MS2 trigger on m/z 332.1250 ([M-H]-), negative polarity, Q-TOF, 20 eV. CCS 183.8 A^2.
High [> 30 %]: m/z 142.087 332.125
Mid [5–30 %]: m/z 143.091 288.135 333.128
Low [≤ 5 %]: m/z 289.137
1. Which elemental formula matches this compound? C16H19N3O5
2. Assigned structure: CC1CC(C(=O)O)CN(C(=O)CCc2nc(-c3ccoc3)no2)C1
